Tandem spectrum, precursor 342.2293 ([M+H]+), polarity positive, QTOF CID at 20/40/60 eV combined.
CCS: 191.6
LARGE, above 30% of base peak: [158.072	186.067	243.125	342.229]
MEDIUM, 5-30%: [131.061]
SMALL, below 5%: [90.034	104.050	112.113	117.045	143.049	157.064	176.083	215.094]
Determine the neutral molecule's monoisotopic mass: 341.2216. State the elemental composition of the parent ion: C19H28N5O+. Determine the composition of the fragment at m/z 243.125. C13H15N4O+. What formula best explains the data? C19H27N5O. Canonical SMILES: CC1CCCN(CCCNC(=O)c2cncc(-c3cnn(C)c3)c2)C1.
